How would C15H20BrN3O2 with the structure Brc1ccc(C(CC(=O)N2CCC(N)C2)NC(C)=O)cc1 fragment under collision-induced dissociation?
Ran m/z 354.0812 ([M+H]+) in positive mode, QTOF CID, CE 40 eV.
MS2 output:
(70.0657 80)
(85.0401 197)
(87.0925 277)
(102.0480 44)
(113.0717 252)
(129.1038 49)
(130.0431 62)
(180.9656 125)
(183.9761 679)
(208.9598 999)
Collision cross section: 178.1
